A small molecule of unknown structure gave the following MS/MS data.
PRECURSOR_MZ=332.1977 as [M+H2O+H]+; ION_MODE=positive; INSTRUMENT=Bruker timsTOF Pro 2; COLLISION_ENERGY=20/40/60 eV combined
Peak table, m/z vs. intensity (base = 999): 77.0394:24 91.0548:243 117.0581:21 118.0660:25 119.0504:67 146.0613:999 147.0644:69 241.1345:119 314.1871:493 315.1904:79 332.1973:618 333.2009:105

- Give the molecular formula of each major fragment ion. 314.1871 C18H24N3O2+, 146.0613 C9H8NO+, 91.0548 C7H7+
- Label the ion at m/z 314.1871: C18H24N3O2+
- List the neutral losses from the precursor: H2O (water) to 314.1871
- Which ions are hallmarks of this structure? 77.0394 = phenyl
- Give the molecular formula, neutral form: C18H23N3O2
- Annotation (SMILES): CCc1nnc(CNC(=O)C2(c3ccccc3C)CCCC2)o1
- Exam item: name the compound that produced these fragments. N-[(5-ethyl-1,3,4-oxadiazol-2-yl)methyl]-1-(2-methylphenyl)cyclopentane-1-carboxamide
